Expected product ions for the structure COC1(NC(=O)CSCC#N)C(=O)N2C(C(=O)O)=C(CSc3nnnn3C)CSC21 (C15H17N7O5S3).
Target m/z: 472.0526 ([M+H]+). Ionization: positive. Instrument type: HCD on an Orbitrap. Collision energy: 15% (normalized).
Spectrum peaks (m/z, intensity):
156.0112[21]
173.0379[3]
198.0220[7]
201.0328[100]
215.0484[41]
243.0432[10]
282.0363[3]
284.0520[7]
287.0163[3]
310.0313[11]
328.0416[59]
356.0369[4]
